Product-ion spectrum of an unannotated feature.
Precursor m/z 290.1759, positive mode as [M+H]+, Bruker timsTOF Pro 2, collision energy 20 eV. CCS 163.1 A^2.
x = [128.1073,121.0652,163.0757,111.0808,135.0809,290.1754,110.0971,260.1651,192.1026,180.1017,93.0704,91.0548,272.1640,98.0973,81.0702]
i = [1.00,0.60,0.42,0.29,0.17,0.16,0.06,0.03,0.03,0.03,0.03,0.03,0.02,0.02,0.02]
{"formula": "C17H23NO3", "smiles": "COc1ccccc1CCC(=O)NC1CC12CCOCC2"}
